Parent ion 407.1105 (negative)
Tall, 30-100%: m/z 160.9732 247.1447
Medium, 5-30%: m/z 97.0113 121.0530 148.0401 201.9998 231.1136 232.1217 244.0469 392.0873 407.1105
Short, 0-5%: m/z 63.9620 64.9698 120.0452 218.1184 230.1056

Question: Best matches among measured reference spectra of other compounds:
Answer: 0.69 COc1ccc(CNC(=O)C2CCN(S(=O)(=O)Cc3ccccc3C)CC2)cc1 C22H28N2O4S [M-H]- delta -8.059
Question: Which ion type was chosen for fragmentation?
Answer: [M-H]-
Question: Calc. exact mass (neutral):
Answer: 408.1177
Question: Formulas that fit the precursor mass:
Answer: C19H24N2O4S2 (+0.1 ppm), C11H26ClFN6O3S2 (-0.6 ppm), C21H26Cl2N2S (-3.9 ppm); 103 CHNOPSFCl formulas within 5 ppm
Question: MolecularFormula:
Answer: C19H24N2O4S2
Question: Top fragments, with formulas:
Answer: 247.1447 C14H19N2O2-, 160.9732 C5H5O2S2-, 148.0401 C8H6NO2-
Question: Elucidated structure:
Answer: COc1ccc(NC(=O)C2CCCN(S(=O)(=O)c3ccc(C)s3)C2)cc1C
Question: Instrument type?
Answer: Orbitrap ID-X
Question: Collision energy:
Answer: stepped or merged NCE 20/30/60
